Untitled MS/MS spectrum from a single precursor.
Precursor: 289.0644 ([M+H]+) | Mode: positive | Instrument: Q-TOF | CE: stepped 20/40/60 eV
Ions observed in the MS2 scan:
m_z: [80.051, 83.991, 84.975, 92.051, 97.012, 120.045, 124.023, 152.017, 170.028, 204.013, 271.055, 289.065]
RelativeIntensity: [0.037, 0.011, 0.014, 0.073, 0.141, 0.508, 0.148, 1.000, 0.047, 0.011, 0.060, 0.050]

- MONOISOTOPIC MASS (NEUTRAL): 288.0569
- Identify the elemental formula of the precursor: C14H13N2O3S+
- Which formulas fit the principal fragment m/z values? 271.055 C14H11N2O2S+; 152.017 C7H6NOS+; 124.023 C6H6NS+; 120.045 C7H6NO+; 92.051 C6H6N+
- Write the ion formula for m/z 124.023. C6H6NS+
- Neutral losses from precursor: H2O (water) to 271.055
- Top-ranked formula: C14H12N2O3S
- What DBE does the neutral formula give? 10
- Substructure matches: carboxylic acid, amide, benzene ring, thiazole
- Tentative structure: O=C(O)c1ccc(NC(=O)c2csc(C3CC3)n2)cc1
